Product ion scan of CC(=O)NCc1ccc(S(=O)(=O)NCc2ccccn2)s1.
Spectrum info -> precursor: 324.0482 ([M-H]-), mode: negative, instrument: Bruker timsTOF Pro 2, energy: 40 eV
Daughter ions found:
63.963|0.154[O2S-] 64.970|0.111[HO2S-] 110.007|0.197[C5H4NS-] 115.011|0.079 120.047|0.074 154.033|1.000[C7H8NOS-] 171.023|0.136[C6H7N2O2S-] 253.008|0.070
CCS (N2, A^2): 177.6
